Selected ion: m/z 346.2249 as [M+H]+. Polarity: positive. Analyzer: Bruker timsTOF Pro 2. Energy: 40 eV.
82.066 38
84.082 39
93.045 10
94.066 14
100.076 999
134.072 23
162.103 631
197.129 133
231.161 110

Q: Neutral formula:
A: C18H27N5O2
Q: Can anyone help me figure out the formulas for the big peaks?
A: 231.161 C13H19N4+; 197.129 C10H17N2O2+; 162.103 C9H12N3+; 100.076 C5H10NO+; 84.082 C5H10N+
Q: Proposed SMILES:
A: O=C(C1CCCN1Cc1nnc(C2CC2)n1C1CC1)N1CCOCC1
